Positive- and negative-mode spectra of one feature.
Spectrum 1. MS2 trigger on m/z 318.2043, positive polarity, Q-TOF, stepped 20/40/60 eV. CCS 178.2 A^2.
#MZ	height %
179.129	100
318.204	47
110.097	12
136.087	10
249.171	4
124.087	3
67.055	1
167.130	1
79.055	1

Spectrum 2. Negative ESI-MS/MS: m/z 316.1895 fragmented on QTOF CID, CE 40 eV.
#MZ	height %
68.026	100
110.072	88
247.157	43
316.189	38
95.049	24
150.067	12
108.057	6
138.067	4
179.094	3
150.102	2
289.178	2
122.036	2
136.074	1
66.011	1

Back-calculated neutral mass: 317.1970 from 318.2043 as [M+H]+, 317.1968 from 316.1895 as [M-H]-.
{"formula": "C15H23N7O", "fragments": "from the [M-H]- precursor, 247.157 C13H19N4O-; 150.067 C7H8N3O-; 110.072 C5H8N3-; 95.049 C6H7O-; 68.026 C2H2N3-", "smiles": "Cc1cc(NC(=O)CN2CCCC(Cn3cncn3)C2)n(C)n1"}
